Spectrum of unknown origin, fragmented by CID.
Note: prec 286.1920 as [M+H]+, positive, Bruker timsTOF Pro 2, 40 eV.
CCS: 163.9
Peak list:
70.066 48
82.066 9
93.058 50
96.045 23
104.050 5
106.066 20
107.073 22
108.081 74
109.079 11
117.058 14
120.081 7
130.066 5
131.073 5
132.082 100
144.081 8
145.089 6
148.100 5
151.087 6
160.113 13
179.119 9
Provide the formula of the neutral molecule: C17H23N3O
Predicted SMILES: CN(c1ccccc1)C1CCN(C(=O)CC(C)(C)C#N)C1
